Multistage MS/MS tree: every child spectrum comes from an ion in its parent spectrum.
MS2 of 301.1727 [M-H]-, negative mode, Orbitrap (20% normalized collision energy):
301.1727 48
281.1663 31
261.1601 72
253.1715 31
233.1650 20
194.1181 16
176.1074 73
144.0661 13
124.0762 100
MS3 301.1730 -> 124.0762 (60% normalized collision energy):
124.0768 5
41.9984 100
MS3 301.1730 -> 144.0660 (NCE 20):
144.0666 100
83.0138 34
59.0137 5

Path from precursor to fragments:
C15H23F2N2O2- -(C8H13F2NO)-> C7H10NO-
- Predicted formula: C15H24F2N2O2
- Predicted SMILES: CC(C)NC(=O)C1CCCC(NC(=O)C2C(C)C2(F)F)C1
